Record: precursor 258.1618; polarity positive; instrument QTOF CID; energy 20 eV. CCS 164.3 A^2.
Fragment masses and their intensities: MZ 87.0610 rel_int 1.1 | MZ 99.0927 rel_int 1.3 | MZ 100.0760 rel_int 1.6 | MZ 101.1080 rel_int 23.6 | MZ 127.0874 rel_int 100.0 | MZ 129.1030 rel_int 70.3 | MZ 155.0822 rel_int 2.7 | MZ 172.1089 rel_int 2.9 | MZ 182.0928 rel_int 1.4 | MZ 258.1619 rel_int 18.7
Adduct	[M+H]+
Formula	C12H20FN3O2
Smiles	CCN1CCN(C(=O)NC2CC(C)(F)C2)CC1=O
